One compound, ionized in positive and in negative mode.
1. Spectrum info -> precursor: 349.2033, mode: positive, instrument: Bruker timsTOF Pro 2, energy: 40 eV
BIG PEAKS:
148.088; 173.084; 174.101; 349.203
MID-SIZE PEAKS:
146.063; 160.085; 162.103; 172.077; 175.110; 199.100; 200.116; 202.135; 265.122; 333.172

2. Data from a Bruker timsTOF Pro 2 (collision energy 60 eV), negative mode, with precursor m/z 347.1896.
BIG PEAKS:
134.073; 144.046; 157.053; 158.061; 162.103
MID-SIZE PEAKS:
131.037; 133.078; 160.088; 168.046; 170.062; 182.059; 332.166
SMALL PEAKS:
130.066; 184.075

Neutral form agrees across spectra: 348.1960 from 349.2033 as [M+H]+, 348.1969 from 347.1896 as [M-H]-.
- Formula: C21H24N4O
- Assigned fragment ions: from the [M-H]- precursor, 162.103 C9H12N3-, 160.088 C9H10N3-, 158.061 C10H8NO-, 144.046 C9H6NO-, 134.073 C7H8N3-
- Candidate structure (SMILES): COc1ccc2[nH]cc(C3CCN(c4ccnc(C5CC5)n4)CC3)c2c1
